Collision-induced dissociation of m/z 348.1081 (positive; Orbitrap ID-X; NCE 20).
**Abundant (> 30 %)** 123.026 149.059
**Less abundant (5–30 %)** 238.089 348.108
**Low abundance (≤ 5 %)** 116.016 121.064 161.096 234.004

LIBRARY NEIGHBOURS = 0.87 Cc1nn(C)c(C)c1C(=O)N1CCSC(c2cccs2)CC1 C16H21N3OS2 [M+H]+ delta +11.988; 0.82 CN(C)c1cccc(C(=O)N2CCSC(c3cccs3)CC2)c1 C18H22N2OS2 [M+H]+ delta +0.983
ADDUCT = [M+H]+
NEUTRAL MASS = 347.1014
FORMULA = C18H21NO2S2
SMILES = c1ccc(C(=O)N2CCSC(c3cccs3)CC2)c(OCC)c1
